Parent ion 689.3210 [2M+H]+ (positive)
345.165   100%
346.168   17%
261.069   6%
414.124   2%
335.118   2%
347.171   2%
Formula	C16H25FN2O3S
Fragments	345.165 C16H26FN2O3S+
Smiles	CCC(C)(CC)NC(=O)NC(C)c1ccc(S(C)(=O)=O)c(F)c1
Instrument	Bruker timsTOF Pro 2
Collision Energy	20 eV
Ccs	249.2
